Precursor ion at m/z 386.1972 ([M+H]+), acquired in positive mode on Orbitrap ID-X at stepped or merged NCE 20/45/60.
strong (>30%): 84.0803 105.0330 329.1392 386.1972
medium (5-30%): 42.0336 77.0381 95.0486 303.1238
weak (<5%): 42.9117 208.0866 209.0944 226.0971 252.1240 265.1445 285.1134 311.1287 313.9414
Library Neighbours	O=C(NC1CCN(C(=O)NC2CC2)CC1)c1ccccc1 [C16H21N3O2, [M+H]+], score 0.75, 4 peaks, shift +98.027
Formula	C23H23N5O
Smiles	c1(-c2cc3cc(C)ccc3nc2N2CCN(C)CC2)noc(-c2ccccc2)n1
